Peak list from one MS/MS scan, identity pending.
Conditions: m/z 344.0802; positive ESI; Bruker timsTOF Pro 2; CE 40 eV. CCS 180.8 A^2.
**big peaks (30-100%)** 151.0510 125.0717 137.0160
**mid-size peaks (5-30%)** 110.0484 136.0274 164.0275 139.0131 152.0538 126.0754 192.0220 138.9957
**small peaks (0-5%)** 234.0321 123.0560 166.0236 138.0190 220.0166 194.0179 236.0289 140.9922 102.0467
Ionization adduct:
[M+H]+
Parent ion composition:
C17H15ClN3O3+
Provide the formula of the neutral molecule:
C17H14ClN3O3
Ring/double-bond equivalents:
12
List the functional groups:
amide; methoxy; benzene ring; pyridine; aryl chloride
Proposed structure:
COc1ccncc1NC(=O)Cc1coc(-c2ccc(Cl)cc2)n1
